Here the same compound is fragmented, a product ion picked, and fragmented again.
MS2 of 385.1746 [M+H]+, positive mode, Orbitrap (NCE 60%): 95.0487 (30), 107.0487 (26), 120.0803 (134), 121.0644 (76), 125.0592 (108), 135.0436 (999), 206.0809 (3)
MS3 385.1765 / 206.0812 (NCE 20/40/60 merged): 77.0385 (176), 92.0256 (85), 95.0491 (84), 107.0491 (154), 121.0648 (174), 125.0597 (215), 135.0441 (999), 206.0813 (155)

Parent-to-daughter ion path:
C21H25N2O5+, minus C10H13NO2 gives C11H12NO3+
{"formula": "C21H24N2O5", "smiles": "COC(=O)C(Cc1ccccc1)NC(=O)CCNC(=O)c1cccc(OC)c1"}
